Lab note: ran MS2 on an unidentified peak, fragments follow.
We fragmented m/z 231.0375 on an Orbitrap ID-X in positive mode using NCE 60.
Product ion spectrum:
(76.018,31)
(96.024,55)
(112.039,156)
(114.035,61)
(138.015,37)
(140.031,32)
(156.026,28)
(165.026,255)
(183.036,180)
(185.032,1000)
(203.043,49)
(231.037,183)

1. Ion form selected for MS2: [M+H]+
2. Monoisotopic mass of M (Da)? 230.0303
3. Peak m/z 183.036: C8H5F2N2O+
4. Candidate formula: C9H5F3N2O2
5. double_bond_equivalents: 7
6. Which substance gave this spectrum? 2-(Trifluoromethyl)imidazo[1,2-a]pyridine-8-carboxylic acid
7. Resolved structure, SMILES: O=C(O)c1cccn2cc(C(F)(F)F)nc12
